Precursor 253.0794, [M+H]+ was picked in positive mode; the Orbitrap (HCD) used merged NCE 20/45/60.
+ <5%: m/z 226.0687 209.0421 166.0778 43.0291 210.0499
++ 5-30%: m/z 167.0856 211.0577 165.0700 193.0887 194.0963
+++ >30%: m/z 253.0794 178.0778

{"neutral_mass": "252.0721", "candidate_formulas": "C15H12N2S (0.0 ppm), C7H16N4O2S2 (+2.6 ppm), C11H15ClF2O2 (-2.9 ppm); 11 CHNOPSFCl formulas within 5 ppm", "formula": "C15H12N2S", "smiles": "Nc1nc(-c2ccc(-c3ccccc3)cc2)cs1"}
